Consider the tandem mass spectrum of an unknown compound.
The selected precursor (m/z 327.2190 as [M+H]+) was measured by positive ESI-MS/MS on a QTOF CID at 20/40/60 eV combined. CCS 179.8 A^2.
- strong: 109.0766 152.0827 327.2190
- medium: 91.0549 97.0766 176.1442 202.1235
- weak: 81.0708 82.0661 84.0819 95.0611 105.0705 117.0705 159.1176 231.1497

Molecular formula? C19H26N4O. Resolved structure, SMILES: Cc1cc(CNC(=O)N2CCCC2(C)Cc2ccccc2)n(C)n1.
